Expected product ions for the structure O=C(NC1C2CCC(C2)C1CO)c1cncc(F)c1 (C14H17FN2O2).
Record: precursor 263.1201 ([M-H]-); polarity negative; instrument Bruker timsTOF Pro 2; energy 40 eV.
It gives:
[76.0195, 10] / [96.0264, 100] / [139.0314, 8]
Ion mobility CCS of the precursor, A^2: 159.7
